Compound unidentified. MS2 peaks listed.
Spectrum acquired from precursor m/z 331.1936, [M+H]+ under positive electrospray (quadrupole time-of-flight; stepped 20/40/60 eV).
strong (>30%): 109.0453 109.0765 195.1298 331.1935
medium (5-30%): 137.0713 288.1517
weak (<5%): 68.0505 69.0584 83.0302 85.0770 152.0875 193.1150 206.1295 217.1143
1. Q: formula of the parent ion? C18H24FN4O+
2. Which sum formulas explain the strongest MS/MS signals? 288.1517 C16H19FN3O+, 217.1143 C13H14FN2+, 195.1298 C11H16FN2+, 137.0713 C7H9N2O+, 109.0765 C6H9N2+, 109.0453 C7H6F+, 85.0770 C4H9N2+, 68.0505 C4H6N+
3. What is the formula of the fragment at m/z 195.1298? C11H16FN2+
4. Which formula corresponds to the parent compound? C18H23FN4O
5. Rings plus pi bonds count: 9
6. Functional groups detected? amide, tertiary amine, benzene ring, piperazine, pyrazole, aryl fluoride
7. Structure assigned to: 2-(3,5-dimethyl-1H-pyrazol-4-yl)-1-{4-[(3-fluorophenyl)methyl]piperazin-1-yl}ethan-1-one
8. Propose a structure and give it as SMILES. Cc1n[nH]c(C)c1CC(=O)N1CCN(Cc2cccc(F)c2)CC1
